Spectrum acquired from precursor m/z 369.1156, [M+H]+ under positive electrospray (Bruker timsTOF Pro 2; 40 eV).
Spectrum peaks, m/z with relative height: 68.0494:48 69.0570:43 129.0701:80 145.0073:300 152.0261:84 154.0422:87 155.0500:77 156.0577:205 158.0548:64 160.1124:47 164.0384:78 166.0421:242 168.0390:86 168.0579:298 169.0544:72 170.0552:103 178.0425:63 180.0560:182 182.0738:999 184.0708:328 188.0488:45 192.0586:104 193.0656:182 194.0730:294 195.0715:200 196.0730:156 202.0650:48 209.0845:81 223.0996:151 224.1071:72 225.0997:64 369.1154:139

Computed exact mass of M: 368.1074. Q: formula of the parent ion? C16H22ClN4O2S+. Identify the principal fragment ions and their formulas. 182.0738 C10H13ClN+, 168.0579 C9H11ClN+, 145.0073 C4H5N2O2S+. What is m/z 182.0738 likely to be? C10H13ClN+. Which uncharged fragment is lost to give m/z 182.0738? C6H9N3O2S. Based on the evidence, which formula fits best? C16H21ClN4O2S. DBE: 8. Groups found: aniline nitrogen, sulfonamide, benzene ring, pyrazole, aryl chloride. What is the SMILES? Cc1c(Cl)cccc1N1CCCN(S(=O)(=O)c2ccnn2C)CC1. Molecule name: 1-(3-chloro-2-methylphenyl)-4-[(1-methyl-1H-pyrazol-5-yl)sulfonyl]-1,4-diazepane.
